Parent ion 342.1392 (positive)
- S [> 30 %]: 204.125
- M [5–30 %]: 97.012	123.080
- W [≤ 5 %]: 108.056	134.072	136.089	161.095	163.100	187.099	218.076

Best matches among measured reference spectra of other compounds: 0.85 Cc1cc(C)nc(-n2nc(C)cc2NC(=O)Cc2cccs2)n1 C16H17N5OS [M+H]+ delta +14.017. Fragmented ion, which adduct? [M+H]+. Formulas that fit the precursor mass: C14H20FN5O2S (-0.7 ppm), C17H19N5OS (+2.6 ppm), C11H21F2N5O3S (-4.1 ppm), C15H21FN3O3P (+4.3 ppm); 55 CHNOPSFCl formulas within 10 ppm. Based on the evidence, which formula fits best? C17H19N5OS. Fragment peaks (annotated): 218.076 C11H12N3S+, 204.125 C10H14N5+, 187.099 C10H11N4+, 97.012 C5H5S+. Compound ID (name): N-[1-(4,6-dimethylpyrimidin-2-yl)-3-methyl-1H-pyrazol-5-yl]-3-(thiophen-2-yl)propanamide. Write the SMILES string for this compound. Cc1cc(C)nc(-n2nc(C)cc2NC(=O)CCc2cccs2)n1. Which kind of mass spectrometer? Bruker timsTOF Pro 2. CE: 40 eV. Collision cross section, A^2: 177.3.
